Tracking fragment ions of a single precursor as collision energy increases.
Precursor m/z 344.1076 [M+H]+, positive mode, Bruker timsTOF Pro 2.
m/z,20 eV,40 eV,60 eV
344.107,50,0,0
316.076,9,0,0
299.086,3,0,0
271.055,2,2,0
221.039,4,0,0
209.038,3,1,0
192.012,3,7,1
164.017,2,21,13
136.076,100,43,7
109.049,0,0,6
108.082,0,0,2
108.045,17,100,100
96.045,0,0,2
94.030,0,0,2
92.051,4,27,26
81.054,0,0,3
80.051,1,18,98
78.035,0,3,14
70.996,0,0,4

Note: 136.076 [C8H10NO+] is the top peak at low CE, replaced by 108.045 [C6H6NO+] once the energy is high.
Question: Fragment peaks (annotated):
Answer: 164.017 C8H6NOS+; 136.076 C8H10NO+; 108.045 C6H6NO+; 92.051 C6H6N+; 80.051 C5H6N+; 78.035 C5H4N+
Question: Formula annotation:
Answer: C17H17N3O3S
Question: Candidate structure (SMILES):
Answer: c1ccnc(OCC)c1CNC(=O)Cc1csc(-c2ccoc2)n1
